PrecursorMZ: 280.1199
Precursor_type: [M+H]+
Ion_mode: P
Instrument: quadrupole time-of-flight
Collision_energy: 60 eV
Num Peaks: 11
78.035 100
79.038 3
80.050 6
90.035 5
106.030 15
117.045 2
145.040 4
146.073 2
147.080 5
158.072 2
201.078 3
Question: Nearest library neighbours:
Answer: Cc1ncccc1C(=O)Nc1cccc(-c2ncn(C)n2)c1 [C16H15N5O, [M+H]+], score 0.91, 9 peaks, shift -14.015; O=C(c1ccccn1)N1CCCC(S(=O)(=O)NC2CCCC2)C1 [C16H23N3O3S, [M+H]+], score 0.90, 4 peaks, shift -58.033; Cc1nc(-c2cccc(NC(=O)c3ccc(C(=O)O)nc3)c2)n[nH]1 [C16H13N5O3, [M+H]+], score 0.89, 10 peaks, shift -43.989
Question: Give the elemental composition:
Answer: C15H13N5O
Question: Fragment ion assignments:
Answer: 106.030 C6H4NO+; 80.050 C5H6N+; 78.035 C5H4N+
Question: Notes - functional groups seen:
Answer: amide, benzene ring, pyridine
Question: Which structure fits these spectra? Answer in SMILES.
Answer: Cn1cnc(-c2cccc(NC(=O)c3cccnc3)c2)n1
